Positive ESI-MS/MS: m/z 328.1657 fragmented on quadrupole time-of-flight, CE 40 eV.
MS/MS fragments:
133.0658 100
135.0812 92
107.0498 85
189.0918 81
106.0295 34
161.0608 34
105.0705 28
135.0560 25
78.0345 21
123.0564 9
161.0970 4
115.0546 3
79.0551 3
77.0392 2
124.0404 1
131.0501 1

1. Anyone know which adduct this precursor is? [M+H]+
2. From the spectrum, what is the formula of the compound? C18H21N3O3
3. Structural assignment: O=C(N)C(CNC(=O)c1ccccn1)Cc1ccc(OCC)cc1
